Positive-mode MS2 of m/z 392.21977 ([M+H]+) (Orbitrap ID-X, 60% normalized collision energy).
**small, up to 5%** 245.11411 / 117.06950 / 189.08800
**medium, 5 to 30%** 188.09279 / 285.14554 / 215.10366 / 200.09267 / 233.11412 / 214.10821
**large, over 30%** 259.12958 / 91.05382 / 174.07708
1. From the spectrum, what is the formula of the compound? C21H25N7O
2. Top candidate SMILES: c12nccnc1nc(N1CCN(Cc3ccccc3)CC1)nc2N1CCOCC1
